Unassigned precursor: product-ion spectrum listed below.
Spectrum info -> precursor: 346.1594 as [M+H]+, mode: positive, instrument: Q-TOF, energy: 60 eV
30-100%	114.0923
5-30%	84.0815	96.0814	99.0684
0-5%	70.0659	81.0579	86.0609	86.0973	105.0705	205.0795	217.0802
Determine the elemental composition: C18H23N3O2S
Which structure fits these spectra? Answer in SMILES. Cc1cccc(Cc2cnc(NC(=O)CN3CCOC(C)C3)s2)c1
